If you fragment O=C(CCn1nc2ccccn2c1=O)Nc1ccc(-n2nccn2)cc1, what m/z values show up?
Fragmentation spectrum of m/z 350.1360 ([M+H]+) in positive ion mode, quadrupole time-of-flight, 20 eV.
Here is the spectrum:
strong (>30%): 136.051 190.061
medium (5-30%): 148.051 197.082 215.093 350.137
CCS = 186.2
